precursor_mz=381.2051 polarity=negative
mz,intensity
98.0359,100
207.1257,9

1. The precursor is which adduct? [M-H]-
2. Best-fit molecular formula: C20H26N6O2
3. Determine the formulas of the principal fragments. 207.1257 C10H15N4O-; 98.0359 C3H4N3O-
4. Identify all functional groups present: urea, pyridine, pyrrolidine
5. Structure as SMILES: Cn1c(C2C(C3CC3)CCN2C(=O)NCc2ccnc(C3CC3)c2)n[nH]c1=O
6. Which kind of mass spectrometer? Bruker timsTOF Pro 2
7. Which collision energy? 60 eV
8. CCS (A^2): 194.7
